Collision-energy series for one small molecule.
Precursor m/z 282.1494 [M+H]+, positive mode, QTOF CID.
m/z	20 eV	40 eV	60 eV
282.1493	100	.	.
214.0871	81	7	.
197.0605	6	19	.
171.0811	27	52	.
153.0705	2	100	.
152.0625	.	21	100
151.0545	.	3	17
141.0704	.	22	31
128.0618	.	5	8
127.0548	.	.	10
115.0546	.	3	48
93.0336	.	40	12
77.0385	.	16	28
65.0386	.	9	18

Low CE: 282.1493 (C18H20NO2+) most intense. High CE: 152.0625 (C12H8+) most intense.
Question: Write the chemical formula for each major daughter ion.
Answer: 214.0871 C13H12NO2+; 197.0605 C13H9O2+; 171.0811 C12H11O+; 153.0705 C12H9+; 152.0625 C12H8+; 151.0545 C12H7+; 141.0704 C11H9+; 93.0336 C6H5O+
Question: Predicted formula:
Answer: C18H19NO2
Question: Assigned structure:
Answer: O=C(NC1CCCC1)c1cccc(Oc2ccccc2)c1
Question: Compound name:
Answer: N-cyclopentyl-3-phenoxybenzamide
